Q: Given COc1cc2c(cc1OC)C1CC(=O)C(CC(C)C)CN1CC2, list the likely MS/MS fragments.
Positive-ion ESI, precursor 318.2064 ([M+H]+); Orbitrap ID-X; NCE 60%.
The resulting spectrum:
big peaks at m/z 150.068	160.088	165.091	176.084	191.107.
mid-size peaks at m/z 190.087	192.102	220.134.
